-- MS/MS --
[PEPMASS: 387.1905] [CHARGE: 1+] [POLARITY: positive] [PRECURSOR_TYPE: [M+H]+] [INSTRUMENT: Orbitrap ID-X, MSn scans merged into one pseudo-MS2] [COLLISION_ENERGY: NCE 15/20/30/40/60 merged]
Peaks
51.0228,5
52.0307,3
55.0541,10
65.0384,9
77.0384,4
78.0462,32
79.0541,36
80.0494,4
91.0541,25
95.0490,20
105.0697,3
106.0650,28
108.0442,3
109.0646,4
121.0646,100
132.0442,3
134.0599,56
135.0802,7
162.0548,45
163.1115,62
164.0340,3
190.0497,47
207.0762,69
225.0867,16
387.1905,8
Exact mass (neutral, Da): 386.1842. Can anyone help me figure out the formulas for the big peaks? 207.0762 C10H11N2O3+; 163.1115 C11H15O+; 121.0646 C8H9O+. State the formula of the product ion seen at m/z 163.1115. C11H15O+. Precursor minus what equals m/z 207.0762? C11H16O2. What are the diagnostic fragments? 121.0646 = methoxybenzyl, 91.0541 = benzyl/tropylium. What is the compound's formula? C21H26N2O5. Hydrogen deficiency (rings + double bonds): 10. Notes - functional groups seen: lactam; phenol; alcohol; methoxy; secondary amine; benzene ring. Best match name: Olodaterol. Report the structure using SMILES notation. COc1ccc(CC(C)(C)NCC(O)c2cc(O)cc3c2OCC(=O)N3)cc1.
